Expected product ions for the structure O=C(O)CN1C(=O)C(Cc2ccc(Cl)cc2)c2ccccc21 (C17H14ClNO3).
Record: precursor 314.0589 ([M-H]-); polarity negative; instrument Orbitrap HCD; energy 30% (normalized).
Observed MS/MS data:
m/z	intensidad %
131.037	2
132.045	10
144.045	7
145.053	6
270.069	100
314.059	5
